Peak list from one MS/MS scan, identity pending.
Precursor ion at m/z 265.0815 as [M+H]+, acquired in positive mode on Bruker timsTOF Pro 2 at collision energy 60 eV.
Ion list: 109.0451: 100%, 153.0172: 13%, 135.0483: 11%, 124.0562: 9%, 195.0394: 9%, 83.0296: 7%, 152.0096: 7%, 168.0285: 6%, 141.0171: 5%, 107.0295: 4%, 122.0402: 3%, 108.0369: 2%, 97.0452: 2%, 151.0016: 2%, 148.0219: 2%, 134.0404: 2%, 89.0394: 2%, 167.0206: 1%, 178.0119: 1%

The [M+H]+ assignment implies a neutral mass of 265.0815 - 1.0073 = 264.0742 Da.
Mass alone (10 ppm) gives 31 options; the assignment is C13H13FN2OS, error +3.6 ppm, RDBE 8.
Given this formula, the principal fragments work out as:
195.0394 C9H8FN2S+, loss of C4H6O
109.0451 C7H6F+, loss of C6H8N2OS; fluorobenzyl
Substructure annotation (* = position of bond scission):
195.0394 *Nc1nc(-c2ccc(F)cc2)cs1
Verdict: CC(C)C(=O)Nc1nc(-c2ccc(F)cc2)cs1 (formula C13H13FN2OS).
A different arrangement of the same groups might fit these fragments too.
